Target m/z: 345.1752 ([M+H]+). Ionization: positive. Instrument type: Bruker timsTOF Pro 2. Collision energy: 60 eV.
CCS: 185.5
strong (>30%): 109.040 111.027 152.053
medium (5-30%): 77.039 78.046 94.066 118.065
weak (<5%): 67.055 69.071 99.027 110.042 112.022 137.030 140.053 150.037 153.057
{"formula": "C18H24N4OS", "name": "4-{1-[1-(1-cyclopropylethyl)-5-methyl-1H-pyrazole-3-carbonyl]pyrrolidin-2-yl}-2-methyl-1,3-thiazole", "smiles": "Cc1nc(C2CCCN2C(=O)c2cc(C)n(C(C)C3CC3)n2)cs1"}
